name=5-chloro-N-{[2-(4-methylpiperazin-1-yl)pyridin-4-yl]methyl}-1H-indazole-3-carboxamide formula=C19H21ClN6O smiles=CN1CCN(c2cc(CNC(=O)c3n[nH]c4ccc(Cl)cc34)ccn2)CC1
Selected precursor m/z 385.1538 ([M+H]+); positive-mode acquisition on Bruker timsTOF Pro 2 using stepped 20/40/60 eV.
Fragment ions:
> 121.076 26;
> 134.084 12;
> 149.095 6;
> 150.103 76;
> 176.082 31;
> 179.001 16;
> 328.096 83;
> 385.155 100
